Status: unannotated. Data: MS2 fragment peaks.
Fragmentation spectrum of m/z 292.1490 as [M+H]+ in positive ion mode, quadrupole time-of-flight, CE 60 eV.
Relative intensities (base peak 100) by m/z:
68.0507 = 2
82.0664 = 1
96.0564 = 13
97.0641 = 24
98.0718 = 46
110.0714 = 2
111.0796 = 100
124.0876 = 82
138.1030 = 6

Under [M+H]+, neutral M equals 292.1490 - 1.0073 = 291.1417 Da.
Mass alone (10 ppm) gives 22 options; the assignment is C15H21N3OS, error +4.1 ppm, RDBE 7.
The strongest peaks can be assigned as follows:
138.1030 C7H12N3+, loss of C8H10OS
124.0876 C6H10N3+, loss of C9H12OS
98.0718 C4H8N3+, loss of C11H14OS
96.0564 C4H6N3+, loss of C11H16OS
Rough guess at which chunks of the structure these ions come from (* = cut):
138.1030 *Cc1nnc(C)n1CCC
124.0876 *c1nnc(C)n1CCC
Formula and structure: C15H21N3OS; CCCn1c(C)nnc1CS(=O)c1cc(C)ccc1C
